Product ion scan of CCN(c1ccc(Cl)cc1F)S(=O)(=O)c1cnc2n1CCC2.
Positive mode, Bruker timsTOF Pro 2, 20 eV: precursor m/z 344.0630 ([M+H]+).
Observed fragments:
High | 344.064 [C14H16ClFN3O2S+] 173.041 171.023
Mid | 158.017 [C7H6ClFN+]
Low | 189.034 109.077 123.056 155.028
CCS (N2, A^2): 175.4
